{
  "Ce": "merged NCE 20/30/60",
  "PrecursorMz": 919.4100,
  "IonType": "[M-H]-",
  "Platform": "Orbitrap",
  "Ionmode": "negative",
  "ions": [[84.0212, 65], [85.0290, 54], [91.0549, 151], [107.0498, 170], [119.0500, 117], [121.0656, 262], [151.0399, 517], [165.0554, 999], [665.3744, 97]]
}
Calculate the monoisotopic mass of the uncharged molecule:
920.4194
Which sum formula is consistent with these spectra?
C50H64O16
Structural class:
Phenylpropanoids and polyketides / Macrolides and analogues
Which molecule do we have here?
Deschlorothricin
What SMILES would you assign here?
COc1cccc(C)c1C(=O)OC1CC(OC2C(O)CC(OC3CCCC4C3C=CC3CCCCC=CC5C=C(C(=O)O)C(C)CC56OC(=O)C(=C6O)OC(=O)C34C)OC2C)OC(C)C1O
